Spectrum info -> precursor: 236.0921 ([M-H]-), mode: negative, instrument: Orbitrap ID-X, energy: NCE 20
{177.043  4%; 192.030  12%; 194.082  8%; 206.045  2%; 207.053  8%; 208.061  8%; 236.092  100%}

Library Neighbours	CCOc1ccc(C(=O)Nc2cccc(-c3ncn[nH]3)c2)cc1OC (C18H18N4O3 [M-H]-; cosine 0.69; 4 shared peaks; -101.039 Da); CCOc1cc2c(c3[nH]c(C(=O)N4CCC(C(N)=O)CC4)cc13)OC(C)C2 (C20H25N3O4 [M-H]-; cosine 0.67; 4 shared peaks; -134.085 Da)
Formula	C12H15NO4
Rdbe	6
Class	Benzoic acids and derivatives
Name	Ethopabate
Smiles	CCOc1cc(NC(C)=O)ccc1C(=O)OC
